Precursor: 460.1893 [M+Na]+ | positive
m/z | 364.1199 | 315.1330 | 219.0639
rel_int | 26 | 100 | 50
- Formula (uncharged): C22H27N7OS
- Identify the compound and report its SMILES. CCN(CC)C(=O)CSc1nc2ccccc2c2nc(CCn3nc(C)cc3C)nn12
- Instrument: Orbitrap ID-X
- Which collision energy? NCE 45%
